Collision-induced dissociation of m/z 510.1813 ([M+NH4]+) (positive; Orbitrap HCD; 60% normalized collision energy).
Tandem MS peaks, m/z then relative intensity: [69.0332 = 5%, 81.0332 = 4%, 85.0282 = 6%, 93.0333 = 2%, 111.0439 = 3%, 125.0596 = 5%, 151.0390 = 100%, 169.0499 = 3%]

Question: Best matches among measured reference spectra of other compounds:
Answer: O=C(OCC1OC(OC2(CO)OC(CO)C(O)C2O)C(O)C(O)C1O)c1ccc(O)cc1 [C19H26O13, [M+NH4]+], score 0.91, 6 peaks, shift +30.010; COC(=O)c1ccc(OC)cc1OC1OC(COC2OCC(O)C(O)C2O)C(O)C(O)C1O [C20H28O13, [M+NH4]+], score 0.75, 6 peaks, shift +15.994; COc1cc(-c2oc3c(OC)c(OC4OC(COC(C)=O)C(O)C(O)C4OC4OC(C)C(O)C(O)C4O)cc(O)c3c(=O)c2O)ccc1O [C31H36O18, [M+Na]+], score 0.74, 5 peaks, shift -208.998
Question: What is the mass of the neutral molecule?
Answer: 492.1479
Question: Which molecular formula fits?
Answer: C20H28O14
Question: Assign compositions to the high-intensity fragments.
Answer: 151.0390 C8H7O3+, 125.0596 C7H9O2+, 85.0282 C4H5O2+
Question: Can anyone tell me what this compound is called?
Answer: 6-O-Vanilloylsucrose
Question: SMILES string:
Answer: COc1cc(C(=O)OCC2OC(OC3(CO)OC(CO)C(O)C3O)C(O)C(O)C2O)ccc1O
